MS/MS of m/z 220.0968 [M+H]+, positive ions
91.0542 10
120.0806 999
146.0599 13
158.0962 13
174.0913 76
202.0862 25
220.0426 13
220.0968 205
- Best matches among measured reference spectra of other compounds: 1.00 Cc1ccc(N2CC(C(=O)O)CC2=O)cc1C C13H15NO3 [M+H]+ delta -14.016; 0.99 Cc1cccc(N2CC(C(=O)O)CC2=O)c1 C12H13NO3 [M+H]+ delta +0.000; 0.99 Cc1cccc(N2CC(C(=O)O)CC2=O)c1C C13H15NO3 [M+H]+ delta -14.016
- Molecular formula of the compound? C12H13NO3
- What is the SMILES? OC(=O)C1CC(=O)N(c2ccccc2C)C1
- Instrument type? Orbitrap ID-X
- Energy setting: 30% (normalized)
